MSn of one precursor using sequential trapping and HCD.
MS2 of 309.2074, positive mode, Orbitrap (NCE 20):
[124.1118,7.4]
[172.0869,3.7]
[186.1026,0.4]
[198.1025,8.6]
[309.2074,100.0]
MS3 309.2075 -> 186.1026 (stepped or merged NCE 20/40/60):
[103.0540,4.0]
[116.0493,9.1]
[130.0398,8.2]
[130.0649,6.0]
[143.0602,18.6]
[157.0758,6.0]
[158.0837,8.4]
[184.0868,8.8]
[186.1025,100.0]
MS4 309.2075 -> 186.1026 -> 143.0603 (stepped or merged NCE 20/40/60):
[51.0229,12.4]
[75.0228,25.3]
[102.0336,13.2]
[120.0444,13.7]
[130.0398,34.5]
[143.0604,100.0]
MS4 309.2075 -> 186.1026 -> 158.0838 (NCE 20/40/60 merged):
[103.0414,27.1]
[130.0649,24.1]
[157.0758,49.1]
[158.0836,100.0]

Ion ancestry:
C19H25N4+ -(C8H13N)-> C11H12N3+ -(C2H5N)-> C9H7N2+
C19H25N4+ -(C8H13N)-> C11H12N3+ -(CH2N)-> C10H10N2+
1. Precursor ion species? [M+H]+
2. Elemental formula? C19H24N4
3. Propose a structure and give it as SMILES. C12CCCC1CN(C1CN(c3nnc(C)c4ccccc34)C1)C2
